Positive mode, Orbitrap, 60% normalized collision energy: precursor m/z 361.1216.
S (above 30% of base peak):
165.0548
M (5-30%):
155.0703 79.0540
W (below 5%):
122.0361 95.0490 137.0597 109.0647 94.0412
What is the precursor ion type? [M+H]+. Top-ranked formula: C18H20N2O4S. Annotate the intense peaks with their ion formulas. 165.0548 C9H9O3+; 137.0597 C8H9O2+; 122.0361 C7H6O2+; 95.0490 C6H7O+; 79.0540 C6H7+. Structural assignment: COc1ccc(C(=O)Nc2sc3c(c2C(N)=O)CCCC3)cc1OC.
